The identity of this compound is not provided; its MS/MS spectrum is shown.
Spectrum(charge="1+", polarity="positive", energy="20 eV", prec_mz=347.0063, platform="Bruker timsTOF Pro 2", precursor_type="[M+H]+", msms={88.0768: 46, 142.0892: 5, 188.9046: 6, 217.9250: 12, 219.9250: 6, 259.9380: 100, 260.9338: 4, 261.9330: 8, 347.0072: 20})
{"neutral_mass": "345.9987", "fragments": "259.9380 C8H7BrNO2S+; 88.0768 C4H10NO+", "neutral_losses": "C4H9NO (morpholine) to 259.9380", "formula": "C12H15BrN2O3S", "rdbe": "6", "groups": "amide; morpholine; thiophene; aryl bromide", "smiles": "O=C(NCCC(=O)N1CCOCC1)c1csc(Br)c1", "name": "5-bromo-N-[3-(morpholin-4-yl)-3-oxopropyl]thiophene-3-carboxamide"}
